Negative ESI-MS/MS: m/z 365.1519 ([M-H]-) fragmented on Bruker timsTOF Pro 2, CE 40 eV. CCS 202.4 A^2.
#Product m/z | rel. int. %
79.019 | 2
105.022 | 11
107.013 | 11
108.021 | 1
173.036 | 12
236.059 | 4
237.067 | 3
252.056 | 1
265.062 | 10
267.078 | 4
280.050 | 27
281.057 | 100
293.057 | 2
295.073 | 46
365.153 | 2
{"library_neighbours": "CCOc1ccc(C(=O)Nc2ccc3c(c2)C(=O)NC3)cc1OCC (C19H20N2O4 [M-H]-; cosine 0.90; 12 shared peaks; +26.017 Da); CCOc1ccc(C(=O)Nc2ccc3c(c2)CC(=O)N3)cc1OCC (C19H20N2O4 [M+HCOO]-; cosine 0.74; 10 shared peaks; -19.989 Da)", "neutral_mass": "366.1580", "candidate_formulas": "C21H22N2O4 (+3.3 ppm), C21H25ClF2O (+8.1 ppm), C14H27FN4O2S2 (+8.8 ppm); 79 CHNOPSFCl formulas within 10 ppm", "formula": "C21H22N2O4", "smiles": "COc1cc(C(=O)Nc2ccc3c(c2)C(=O)NC3)ccc1OC1CCCC1"}
